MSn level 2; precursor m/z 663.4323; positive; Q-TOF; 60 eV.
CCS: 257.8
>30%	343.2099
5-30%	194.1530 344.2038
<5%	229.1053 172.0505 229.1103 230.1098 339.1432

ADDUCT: [2M+Na]+
NEUTRAL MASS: 320.2212
FORMULA: C17H28N4O2
GROUPS: methoxy, urea, pyrimidine
SMILES: CCC1(CC)C(OC)CC1N(C)C(=O)NCc1ccnc(C)n1
